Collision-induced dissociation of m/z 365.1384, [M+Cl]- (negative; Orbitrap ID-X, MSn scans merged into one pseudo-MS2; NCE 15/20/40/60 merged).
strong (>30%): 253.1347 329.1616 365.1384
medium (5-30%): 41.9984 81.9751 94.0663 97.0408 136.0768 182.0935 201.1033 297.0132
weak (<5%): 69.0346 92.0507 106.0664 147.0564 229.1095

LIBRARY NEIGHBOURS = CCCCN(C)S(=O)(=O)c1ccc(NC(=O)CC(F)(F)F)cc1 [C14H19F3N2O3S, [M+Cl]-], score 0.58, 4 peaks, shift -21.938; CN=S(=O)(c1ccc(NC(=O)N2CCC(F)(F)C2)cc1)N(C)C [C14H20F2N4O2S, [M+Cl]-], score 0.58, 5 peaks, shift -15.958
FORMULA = C17H22N4O3
DIAGNOSTIC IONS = 41.9984 = cyanate
RDBE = 9
SMILES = c1(C2(O)CCOCC2)cn(CC(=O)NC(C)c2ccccc2)nn1
